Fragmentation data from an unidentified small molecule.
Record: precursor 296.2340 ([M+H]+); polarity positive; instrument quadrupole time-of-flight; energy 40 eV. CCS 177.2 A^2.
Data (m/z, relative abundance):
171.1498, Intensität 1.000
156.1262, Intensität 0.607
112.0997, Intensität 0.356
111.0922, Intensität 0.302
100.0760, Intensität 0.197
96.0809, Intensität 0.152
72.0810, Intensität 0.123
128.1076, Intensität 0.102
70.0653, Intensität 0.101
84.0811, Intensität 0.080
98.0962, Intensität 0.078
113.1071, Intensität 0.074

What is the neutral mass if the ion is [M+H]+? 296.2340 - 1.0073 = 295.2267 Da.
Candidates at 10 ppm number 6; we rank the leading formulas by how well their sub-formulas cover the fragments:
C16H29N3O2 +2.5 ppm, 100%
C9H26FN9O +7.8 ppm, 86%
C9H29N9S +0.2 ppm, 57%
C11H27F2N7 -9.7 ppm, 57%
C11H30ClN7 +5.4 ppm, 4%
Formula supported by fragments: C16H29N3O2, +2.5 ppm, RDBE 4.
Fragment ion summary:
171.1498 C9H19N2O+, loss of C7H11NO
156.1262 C8H16N2O+, loss of C8H14NO
112.0997 C6H12N2+, loss of C10H18NO2
111.0922 C6H11N2+, loss of C10H19NO2
100.0760 C5H10NO+, loss of C11H20N2O
Match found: C16H29N3O2 / CC(O)CN1CCN(Cc2ncc(C(C)(C)C)o2)CC1C
